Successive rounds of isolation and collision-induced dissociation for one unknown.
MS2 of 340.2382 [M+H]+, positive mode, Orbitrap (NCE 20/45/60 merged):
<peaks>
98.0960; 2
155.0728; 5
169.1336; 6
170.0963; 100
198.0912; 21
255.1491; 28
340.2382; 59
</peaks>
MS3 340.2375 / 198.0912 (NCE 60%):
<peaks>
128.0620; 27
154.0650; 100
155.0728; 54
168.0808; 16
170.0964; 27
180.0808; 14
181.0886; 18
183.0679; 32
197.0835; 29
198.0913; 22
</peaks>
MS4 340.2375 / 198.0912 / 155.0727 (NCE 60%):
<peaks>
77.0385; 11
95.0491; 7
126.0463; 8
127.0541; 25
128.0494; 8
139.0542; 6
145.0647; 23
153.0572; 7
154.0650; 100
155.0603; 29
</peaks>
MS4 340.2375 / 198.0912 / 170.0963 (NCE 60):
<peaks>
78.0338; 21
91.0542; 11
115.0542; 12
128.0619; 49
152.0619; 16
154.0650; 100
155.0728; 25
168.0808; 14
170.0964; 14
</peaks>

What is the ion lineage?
C21H30N3O+, minus C8H18N2 gives C13H12NO+, minus C2H3O gives C11H9N+
C21H30N3O+, minus C8H18N2 gives C13H12NO+, minus CO gives C12H12N+
Question: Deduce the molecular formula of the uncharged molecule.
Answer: C21H29N3O
Question: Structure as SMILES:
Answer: Cc1ccc(-n2cccc2CC(=O)NCCCN2CCCCC2)cc1
Question: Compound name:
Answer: 2-[1-(4-METHYLPHENYL)-1H-PYRROL-2-YL]-N-[3-(PIPERIDIN-1-YL)PROPYL]ACETAMIDE
